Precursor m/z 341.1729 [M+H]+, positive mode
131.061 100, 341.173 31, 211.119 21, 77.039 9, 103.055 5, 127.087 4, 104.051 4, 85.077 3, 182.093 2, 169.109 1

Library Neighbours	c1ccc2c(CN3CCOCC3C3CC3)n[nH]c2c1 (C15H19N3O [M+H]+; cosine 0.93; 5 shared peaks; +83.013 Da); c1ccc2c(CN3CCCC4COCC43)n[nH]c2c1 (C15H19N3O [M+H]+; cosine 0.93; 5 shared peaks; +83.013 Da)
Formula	C17H20N6O2
Precursor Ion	C17H21N6O2+
Fragments	211.119 C9H15N4O2+, 131.061 C8H7N2+, 77.039 C6H5+
Diagnostic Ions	77.039 = phenyl
Groups	amide; tertiary amine; benzene ring; pyrrolidine; pyrazole
Smiles	CC(=O)NC1(c2nc(C)no2)CCN(Cc2ccc3cn[nH]c3c2)C1
Instrument	Bruker timsTOF Pro 2
Collision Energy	20/40/60 eV combined
Ccs	184.9
